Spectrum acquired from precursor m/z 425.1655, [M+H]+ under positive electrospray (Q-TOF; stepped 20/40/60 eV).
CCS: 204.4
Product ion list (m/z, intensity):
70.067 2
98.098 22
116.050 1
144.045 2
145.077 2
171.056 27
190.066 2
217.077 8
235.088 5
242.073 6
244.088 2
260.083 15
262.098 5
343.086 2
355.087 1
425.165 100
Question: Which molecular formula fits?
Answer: C22H24N4O3S
Question: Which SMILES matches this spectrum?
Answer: O=C(Nc1cccc(S(=O)(=O)N2CCCCCC2)c1)c1cnn(-c2ccccc2)c1
